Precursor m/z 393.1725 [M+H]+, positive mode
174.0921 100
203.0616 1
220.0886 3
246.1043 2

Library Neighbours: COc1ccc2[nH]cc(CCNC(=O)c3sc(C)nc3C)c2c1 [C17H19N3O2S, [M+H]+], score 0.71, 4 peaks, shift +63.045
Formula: C22H21FN4O2
Precursor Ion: C22H22FN4O2+
Smiles: Cc1cc(F)ccc1-n1ccc(C(=O)NC(C)c2ccc3c(c2)CCC(=O)N3)n1
Instrument: Bruker timsTOF Pro 2
Collision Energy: 20 eV
Ccs: 294.3
